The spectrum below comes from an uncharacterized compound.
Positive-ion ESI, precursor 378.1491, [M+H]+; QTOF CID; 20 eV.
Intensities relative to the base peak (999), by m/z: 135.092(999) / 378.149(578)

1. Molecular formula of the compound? C18H23N3O4S
2. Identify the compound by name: N-({5H,6H,7H,8H-imidazo[1,2-a]pyridin-2-yl}methyl)-N-methyl-3,4-dihydro-2H-1,5-benzodioxepine-7-sulfonamide
3. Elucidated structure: CN(Cc1cn2c(n1)CCCC2)S(=O)(=O)c1ccc2c(c1)OCCCO2
